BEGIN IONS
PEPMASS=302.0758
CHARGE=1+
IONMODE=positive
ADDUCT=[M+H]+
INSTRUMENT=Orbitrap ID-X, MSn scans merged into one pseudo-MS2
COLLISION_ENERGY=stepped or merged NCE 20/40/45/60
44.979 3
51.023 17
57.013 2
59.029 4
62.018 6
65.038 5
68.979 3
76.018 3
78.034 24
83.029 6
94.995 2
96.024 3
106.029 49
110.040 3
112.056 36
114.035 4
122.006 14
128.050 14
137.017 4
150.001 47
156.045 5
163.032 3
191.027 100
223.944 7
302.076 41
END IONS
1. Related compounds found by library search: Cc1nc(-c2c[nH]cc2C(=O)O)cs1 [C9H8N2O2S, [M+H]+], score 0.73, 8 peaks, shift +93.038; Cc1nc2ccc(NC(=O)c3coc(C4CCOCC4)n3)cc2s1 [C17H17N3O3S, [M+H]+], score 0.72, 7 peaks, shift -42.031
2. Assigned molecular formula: C15H12FN3OS
3. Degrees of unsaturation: 11
4. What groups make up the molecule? amide; benzene ring; pyridine; thiazole; aryl fluoride
5. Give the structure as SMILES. c1(C)cc(F)cnc1C(=O)Nc1ccc2sc(C)nc2c1
